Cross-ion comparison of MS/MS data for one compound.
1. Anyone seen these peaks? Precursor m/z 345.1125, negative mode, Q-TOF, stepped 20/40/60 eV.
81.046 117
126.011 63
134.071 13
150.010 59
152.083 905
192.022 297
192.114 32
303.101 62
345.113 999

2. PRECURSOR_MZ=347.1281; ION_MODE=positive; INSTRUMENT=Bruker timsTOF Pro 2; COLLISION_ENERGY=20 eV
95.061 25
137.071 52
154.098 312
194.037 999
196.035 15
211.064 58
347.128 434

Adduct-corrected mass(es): 346.1198 from 345.1125 as [M-H]-; 346.1208 from 347.1281 as [M+H]+.
What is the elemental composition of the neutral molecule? C17H19ClN4O2. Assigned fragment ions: from the [M-H]- precursor, 303.101 C15H16ClN4O-; 192.022 C10H7ClNO-; 152.083 C7H10N3O-; 126.011 C6H5ClN-; 81.046 C4H5N2-. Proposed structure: Cn1cc(CCC(=O)NC2CC(=O)N(c3ccccc3Cl)C2)cn1.
